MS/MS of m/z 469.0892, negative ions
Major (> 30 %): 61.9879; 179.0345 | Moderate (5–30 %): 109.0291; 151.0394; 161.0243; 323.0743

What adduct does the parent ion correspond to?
[M+Cl]-
If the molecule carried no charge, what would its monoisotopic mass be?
434.1213
Give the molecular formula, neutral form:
C21H22O10
What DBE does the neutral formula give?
11
Based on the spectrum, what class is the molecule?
Lipids and lipid-like molecules > Saccharolipids
Canonical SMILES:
O=C1C=CC(O)(C=CC(=O)OCC2OC(Oc3ccc(O)cc3)C(O)C(O)C2O)C=C1
What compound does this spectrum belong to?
Robustaside D
Which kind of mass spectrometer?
Orbitrap ID-X
Which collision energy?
NCE 30
